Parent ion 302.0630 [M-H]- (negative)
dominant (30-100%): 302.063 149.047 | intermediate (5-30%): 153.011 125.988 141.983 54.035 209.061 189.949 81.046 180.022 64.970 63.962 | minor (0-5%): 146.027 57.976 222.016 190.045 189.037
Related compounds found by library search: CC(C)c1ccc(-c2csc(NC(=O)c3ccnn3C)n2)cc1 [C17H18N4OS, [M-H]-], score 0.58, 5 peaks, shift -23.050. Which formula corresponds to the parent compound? C13H18ClNO3S. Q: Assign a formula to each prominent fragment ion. 153.011 C8H6ClO-; 125.988 C6H3ClO-; 54.035 C3H4N-. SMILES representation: CCOc1cc(S(=O)(=O)NC2CCCC2)ccc1Cl. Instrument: Orbitrap ID-X, MSn scans merged into one pseudo-MS2. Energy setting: stepped or merged NCE 20/40/45/60.
